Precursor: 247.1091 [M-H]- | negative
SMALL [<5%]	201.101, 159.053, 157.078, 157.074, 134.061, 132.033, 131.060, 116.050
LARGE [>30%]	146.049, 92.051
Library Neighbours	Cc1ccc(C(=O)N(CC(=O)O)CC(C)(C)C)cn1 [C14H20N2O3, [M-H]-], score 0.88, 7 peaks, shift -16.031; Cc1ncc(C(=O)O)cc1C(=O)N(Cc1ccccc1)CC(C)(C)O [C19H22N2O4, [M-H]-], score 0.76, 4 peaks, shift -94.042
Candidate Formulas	C13H16N2O3 (+1.1 ppm), C11H21O4P (-5.5 ppm), C8H16F4N2O2 (+6.4 ppm); 11 CHNOPSFCl formulas within 10 ppm
Formula	C13H16N2O3
Fragments	146.049 C8H6N2O-; 92.051 C6H6N-
Smiles	Cc1cncc(C(=O)N(CC(=O)O)CC2CC2)c1
Instrument	Bruker timsTOF Pro 2
Collision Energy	40 eV
Ccs	160.5
